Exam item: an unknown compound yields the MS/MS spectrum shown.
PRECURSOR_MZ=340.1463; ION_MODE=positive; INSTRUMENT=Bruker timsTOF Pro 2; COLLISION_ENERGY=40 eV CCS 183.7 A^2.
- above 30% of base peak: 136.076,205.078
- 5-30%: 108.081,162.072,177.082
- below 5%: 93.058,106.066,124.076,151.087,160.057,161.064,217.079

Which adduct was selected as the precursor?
[M+H]+
Which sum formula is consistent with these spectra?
C19H18FN3O2
Predicted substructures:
amide; benzene ring; pyridine; aryl fluoride
Which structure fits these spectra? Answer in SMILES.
Cc1cc(C(=O)NCc2c(C)cc(C)[nH]c2=O)c2ccc(F)cc2n1
State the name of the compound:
N-[(4,6-dimethyl-2-oxo-1,2-dihydropyridin-3-yl)methyl]-7-fluoro-2-methylquinoline-4-carboxamide
